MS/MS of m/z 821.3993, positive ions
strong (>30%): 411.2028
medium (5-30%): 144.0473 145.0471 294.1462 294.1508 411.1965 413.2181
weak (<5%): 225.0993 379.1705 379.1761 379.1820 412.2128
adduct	[2M+H]+
neutral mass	410.1954
formula	C22H26N4O4
smiles	COC1(c2nc(C3CCOCC3)no2)CCN(C(=O)c2cc3ccccc3[nH]2)CC1
name	2-{4-methoxy-4-[3-(oxan-4-yl)-1,2,4-oxadiazol-5-yl]piperidine-1-carbonyl}-1H-indole
instrument	Bruker timsTOF Pro 2
collision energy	40 eV
ccs	287.7
